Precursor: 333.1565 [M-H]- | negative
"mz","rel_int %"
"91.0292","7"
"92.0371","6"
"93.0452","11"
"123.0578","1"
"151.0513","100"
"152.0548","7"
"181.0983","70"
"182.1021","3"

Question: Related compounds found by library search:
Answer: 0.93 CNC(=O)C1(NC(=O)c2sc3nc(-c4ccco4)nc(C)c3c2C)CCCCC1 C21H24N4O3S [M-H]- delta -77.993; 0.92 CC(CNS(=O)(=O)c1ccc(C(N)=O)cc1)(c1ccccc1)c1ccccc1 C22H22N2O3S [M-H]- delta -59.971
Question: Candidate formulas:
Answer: C16H22N4O4 (-1.0 ppm), C11H25F3N4O2S (-3.8 ppm), C9H22ClF3N8 (+8.9 ppm); 33 CHNOPSFCl formulas within 10 ppm
Question: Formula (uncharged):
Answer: C16H22N4O4
Question: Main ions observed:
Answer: 181.0983 C9H13N2O2-, 151.0513 C7H7N2O2-, 93.0452 C5H5N2-, 91.0292 C5H3N2-
Question: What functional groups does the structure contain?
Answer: ester; amide; methoxy; secondary amine; pyridine
Question: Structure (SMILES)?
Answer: COC(=O)c1cccc(NC(=O)CNC2(C(N)=O)CCCCC2)n1
Question: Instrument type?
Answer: Bruker timsTOF Pro 2
Question: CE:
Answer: 20/40/60 eV combined
Question: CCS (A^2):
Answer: 206.0
